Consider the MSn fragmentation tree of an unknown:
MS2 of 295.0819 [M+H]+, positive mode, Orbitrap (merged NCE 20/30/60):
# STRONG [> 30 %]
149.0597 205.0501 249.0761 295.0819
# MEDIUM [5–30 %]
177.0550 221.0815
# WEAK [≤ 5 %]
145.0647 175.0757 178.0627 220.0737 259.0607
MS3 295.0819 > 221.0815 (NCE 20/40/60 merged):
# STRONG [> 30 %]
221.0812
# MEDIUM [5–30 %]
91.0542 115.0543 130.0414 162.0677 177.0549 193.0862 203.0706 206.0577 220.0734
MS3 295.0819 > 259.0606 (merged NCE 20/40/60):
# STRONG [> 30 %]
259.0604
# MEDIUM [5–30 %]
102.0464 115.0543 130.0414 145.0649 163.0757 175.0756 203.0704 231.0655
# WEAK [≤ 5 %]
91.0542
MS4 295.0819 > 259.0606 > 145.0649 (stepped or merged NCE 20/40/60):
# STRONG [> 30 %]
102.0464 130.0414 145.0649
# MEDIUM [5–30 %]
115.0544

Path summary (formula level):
C14H15O7+ -(C2H2O3)-> C12H13O4+
C14H15O7+ -(H4O2)-> C14H11O5+ -(C4H2O4)-> C10H9O+
Formula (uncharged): C14H14O7. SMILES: o1c(CC(O)C(=O)O)cc2cc(OC)cc(OC)c2c1=O.
